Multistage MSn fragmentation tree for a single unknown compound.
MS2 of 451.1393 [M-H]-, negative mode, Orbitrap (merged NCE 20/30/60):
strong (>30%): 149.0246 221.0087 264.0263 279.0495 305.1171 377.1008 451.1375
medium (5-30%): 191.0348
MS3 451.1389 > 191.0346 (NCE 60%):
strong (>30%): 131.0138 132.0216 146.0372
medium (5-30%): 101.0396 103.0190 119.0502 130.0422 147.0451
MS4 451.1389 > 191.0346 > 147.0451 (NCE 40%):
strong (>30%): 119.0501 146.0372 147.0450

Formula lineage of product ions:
C25H23O8- -(C15H16O4)-> C10H7O4- -(CO2)-> C9H7O2-
formula	C25H24O8
class	Benzopyrans / 1-benzopyrans
smiles	COC(=O)C1(Cc2ccc3c(c2)C=CC(C)(C)O3)OC(=O)C(OC)=C1c1ccc(O)c(O)c1
